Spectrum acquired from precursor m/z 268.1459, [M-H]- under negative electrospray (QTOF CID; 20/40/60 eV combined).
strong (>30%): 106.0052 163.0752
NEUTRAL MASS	269.1528
FORMULA	C16H19N3O
PRECURSOR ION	C16H18N3O-
SMILES	Cc1ccc(CNc2oc(CC(C)C)nc2C#N)cc1
